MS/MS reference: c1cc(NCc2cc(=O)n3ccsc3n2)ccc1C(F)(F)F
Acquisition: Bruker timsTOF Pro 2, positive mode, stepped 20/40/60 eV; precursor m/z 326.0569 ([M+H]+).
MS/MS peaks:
83.0292,15
95.0243,27
109.0452,39 <C7H6F+>
123.0558,51
137.0172,28 <C6H5N2S+>
145.0268,9 <C7H4F3+>
161.0451,10
165.0122,27 <C7H5N2OS+>
175.0373,95
198.0531,20
226.0482,78
326.0573,100 <C14H11F3N3OS+>
CCS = 171.3
